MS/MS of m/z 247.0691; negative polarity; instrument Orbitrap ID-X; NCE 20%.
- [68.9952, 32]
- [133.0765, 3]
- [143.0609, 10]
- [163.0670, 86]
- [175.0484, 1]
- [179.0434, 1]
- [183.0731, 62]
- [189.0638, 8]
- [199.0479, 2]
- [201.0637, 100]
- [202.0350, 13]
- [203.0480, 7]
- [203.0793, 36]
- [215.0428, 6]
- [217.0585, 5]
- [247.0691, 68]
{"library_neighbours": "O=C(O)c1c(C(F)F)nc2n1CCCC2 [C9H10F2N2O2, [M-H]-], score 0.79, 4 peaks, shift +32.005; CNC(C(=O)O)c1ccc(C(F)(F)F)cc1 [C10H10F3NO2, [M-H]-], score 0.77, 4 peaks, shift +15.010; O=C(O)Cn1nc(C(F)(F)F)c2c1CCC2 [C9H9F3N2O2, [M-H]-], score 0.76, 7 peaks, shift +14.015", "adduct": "[M-H]-", "neutral_mass": "248.0773", "candidate_formulas": "C13H10F2N2O (+1.0 ppm), C15H14ClF (-1.7 ppm), C7H12N4O6 (+2.8 ppm), C10H11F3N2O2 (-3.6 ppm); 8 CHNOPSFCl formulas within 5 ppm", "formula": "C10H11F3N2O2", "precursor_ion": "C10H10F3N2O2-", "fragments": "201.0637 C9H8F3N2-, 183.0731 C9H9F2N2-, 163.0670 C9H8FN2-", "smiles": "O=C(O)Cn1nc(C(F)(F)F)c2c1CCCC2"}
